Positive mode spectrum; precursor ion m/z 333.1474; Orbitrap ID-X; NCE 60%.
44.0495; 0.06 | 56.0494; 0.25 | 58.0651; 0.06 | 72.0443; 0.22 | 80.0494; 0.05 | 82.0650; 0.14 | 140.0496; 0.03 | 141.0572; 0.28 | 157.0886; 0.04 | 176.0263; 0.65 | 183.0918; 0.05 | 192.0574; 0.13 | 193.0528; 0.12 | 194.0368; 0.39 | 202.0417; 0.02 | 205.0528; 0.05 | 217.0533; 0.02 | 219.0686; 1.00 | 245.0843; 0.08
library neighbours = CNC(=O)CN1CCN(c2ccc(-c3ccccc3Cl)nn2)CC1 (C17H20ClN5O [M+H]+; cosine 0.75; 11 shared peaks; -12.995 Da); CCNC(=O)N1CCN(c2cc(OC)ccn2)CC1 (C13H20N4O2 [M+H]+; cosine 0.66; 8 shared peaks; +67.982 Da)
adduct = [M+H]+
formula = C17H21ClN4O
precursor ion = C17H22ClN4O+
fragments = 219.0686 C12H12ClN2+, 176.0263 C10H7ClN+, 141.0572 C10H7N+, 72.0443 C3H6NO+, 56.0494 C3H6N+
groups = amide, tertiary amine, benzene ring, pyridine, piperazine, aryl chloride
smiles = CNC(=O)CN1CCN(c2ccc3ccc(Cl)c(C)c3n2)CC1
